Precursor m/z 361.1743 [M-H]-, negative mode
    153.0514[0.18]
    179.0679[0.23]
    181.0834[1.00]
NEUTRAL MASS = 362.1806
CANDIDATE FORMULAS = C15H30N4O2S2 (+1.5 ppm), C20H24F2N2O2 (+2.7 ppm), C12H29ClF2N6S (-4.2 ppm), C17H28ClF5 (+4.4 ppm); 56 CHNOPSFCl formulas within 10 ppm
FORMULA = C20H24F2N2O2
PRECURSOR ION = C20H23F2N2O2-
FRAGMENTS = 181.0834 C11H11F2-, 179.0679 C11H9F2-, 153.0514 C9H7F2-
SMILES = O=C1CCC(NC(=O)C2(c3cc(F)cc(F)c3)CCCC2)C2(CCC2)N1
INSTRUMENT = Bruker timsTOF Pro 2
COLLISION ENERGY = 40 eV
CCS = 182.8
